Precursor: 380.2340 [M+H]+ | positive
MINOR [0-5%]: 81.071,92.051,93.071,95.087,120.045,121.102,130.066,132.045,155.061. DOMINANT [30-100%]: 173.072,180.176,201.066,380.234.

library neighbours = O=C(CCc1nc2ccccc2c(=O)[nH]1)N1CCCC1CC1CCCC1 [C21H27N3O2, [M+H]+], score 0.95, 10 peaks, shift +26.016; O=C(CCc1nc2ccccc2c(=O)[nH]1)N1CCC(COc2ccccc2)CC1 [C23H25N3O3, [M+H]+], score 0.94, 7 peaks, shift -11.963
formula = C23H29N3O2
fragments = 201.066 C11H9N2O2+, 180.176 C12H22N+, 173.072 C10H9N2O+
smiles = O=C(CCc1nc2ccccc2c(=O)[nH]1)N1CCCC1CC1CC2CCC1C2
instrument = Bruker timsTOF Pro 2
collision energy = 20/40/60 eV combined
ccs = 199.9
